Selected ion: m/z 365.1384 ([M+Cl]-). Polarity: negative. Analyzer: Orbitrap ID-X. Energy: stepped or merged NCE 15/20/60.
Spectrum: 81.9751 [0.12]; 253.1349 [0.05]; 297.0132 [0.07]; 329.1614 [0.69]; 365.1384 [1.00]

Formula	C17H22N4O3
Smiles	CC(NC(=O)Cn1cc(C2(O)CCOCC2)nn1)c1ccccc1
